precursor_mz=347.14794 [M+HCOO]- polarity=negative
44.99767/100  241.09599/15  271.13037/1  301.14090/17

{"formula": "C14H18N6O2", "neutral_losses": "CH2O2 (formic acid from the adduct) to 301.14090", "smiles": "CCn1nccc1CN(CCO)c1ncnc2onc(C)c12", "instrument": "Orbitrap ID-X", "collision_energy": "NCE 20"}
